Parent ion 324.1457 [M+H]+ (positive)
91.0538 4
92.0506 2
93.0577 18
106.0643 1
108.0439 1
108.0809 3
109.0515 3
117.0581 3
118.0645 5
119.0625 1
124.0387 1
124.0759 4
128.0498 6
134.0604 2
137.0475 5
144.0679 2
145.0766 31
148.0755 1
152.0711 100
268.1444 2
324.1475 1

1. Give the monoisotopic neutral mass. 323.1382
2. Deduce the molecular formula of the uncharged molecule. C17H17N5O2
3. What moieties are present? amide, alcohol, benzene ring, pyridine
4. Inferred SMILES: CCc1cnccc1C(=O)Nc1ccc(-n2cc(CO)nn2)cc1
5. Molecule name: 3-ethyl-N-{4-[4-(hydroxymethyl)-1H-1,2,3-triazol-1-yl]phenyl}pyridine-4-carboxamide
6. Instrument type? Bruker timsTOF Pro 2
7. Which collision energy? 20/40/60 eV combined
8. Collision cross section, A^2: 188.2
